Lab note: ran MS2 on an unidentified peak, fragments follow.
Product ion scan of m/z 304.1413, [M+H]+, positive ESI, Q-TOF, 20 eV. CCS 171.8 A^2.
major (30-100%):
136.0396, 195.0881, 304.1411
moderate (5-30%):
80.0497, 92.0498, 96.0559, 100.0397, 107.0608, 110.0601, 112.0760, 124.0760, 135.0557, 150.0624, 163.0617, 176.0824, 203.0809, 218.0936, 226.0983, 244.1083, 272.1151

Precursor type [M+H]+; M(neutral) = 304.1413 - 1.0073 = 303.1340 Da.
We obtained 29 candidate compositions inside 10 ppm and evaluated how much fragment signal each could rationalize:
C11H18FN5O4 -0.9 ppm, 89%
C14H17N5O3 +2.9 ppm, 100%
C9H18ClN9O +5.7 ppm, 89%
Best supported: C14H17N5O3, mass error +2.9 ppm, RDBE 9.
Main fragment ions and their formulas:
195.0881 C8H11N4O2+, loss of C6H7NO
136.0396 C7H6NO2+, loss of C7H12N4O
135.0557 C7H7N2O+, loss of C7H11N3O2
107.0608 C6H7N2+, loss of C8H11N3O3
92.0498 C6H6N+, loss of C8H12N4O3
Substructure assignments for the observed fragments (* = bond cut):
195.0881 *C(=O)N1CC(OC)C(c2c[nH]nn2)C1
136.0396 *C(=O)c1cc(C2CC2)on1
Structure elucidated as COC1CN(C(=O)c2cc(C3CC3)on2)CC1c1c[nH]nn1; its formula is C14H17N5O3.
